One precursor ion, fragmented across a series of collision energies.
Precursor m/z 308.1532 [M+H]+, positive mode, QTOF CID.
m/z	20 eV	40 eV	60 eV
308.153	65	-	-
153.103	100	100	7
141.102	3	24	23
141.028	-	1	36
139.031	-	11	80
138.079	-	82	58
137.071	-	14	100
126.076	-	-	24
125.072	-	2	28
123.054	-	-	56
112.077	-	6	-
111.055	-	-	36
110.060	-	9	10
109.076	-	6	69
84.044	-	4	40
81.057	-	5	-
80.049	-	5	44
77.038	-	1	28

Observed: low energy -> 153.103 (C8H13N2O+) base peak; high energy -> 137.071 (C7H9N2O+) base peak.
- Give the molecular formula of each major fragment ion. 153.103 C8H13N2O+, 141.102 C7H13N2O+, 139.031 C8H8Cl+, 137.071 C7H9N2O+, 125.072 C6H9N2O+, 123.054 C6H7N2O+, 111.055 C5H7N2O+, 110.060 C6H8NO+
- What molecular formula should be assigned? C16H22ClN3O
- Can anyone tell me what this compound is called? [(3-chloro-4-methylphenyl)methyl][(3-ethyl-5-methoxy-1-methyl-1H-pyrazol-4-yl)methyl]amine
- Write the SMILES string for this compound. CCc1nn(C)c(OC)c1CNCc1ccc(C)c(Cl)c1
